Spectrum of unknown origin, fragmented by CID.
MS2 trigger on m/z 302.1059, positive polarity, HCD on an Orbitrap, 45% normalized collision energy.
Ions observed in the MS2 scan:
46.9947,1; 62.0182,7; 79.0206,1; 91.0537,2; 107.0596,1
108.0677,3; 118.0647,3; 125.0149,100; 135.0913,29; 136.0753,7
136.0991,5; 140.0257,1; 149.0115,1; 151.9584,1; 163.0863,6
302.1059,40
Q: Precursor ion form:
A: [M+H]+
Q: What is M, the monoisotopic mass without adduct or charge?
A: 301.0982
Q: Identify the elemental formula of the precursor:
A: C16H17ClN3O+
Q: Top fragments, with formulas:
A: 136.0753 C8H10NO+, 135.0913 C8H11N2+, 125.0149 C7H6Cl+
Q: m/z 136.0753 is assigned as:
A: C8H10NO+
Q: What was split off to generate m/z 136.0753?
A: C8H7ClN2
Q: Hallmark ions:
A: 125.0149 = chlorobenzyl
Q: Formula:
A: C16H16ClN3O
Q: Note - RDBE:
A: 10
Q: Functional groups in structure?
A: amide; benzene ring; aryl chloride
Q: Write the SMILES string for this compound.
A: O=C(NCc1ccccc1Cl)c1cc2c(nn1)CCCC2
